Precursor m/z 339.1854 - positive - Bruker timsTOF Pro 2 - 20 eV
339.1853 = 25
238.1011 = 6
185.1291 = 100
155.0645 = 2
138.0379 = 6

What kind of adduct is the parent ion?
[M+H]+
Candidate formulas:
C16H26N4O2S (+1.4 ppm), C11H21F3N8O (-2.7 ppm), C9H23FN10OS (+6.0 ppm), C20H28ClFO (-9.3 ppm), C16H31FO2S2 (+9.4 ppm); 36 CHNOPSFCl formulas within 10 ppm
Molecular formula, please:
C16H26N4O2S
Any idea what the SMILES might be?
CC(CNC(=O)NC(c1nccs1)C1CC1)N1CCOCC1C
